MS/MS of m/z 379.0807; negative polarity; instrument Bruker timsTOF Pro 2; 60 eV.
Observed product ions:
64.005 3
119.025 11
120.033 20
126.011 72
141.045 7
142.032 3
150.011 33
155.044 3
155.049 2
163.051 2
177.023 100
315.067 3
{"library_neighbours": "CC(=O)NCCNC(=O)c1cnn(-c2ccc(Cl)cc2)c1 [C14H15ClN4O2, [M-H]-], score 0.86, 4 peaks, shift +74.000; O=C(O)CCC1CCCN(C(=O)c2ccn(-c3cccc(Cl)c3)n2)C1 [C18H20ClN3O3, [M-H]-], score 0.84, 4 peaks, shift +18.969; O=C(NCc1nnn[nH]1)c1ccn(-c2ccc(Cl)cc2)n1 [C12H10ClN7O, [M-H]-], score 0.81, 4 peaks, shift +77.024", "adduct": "[M+HCOO]-", "formula": "C15H15ClN4O3", "name": "4-[1-(3-chlorophenyl)-1H-pyrazole-4-carbonyl]morpholine-3-carboxamide", "smiles": "n1(-c2cccc(Cl)c2)cc(C(=O)N2CCOCC2C(N)=O)cn1"}
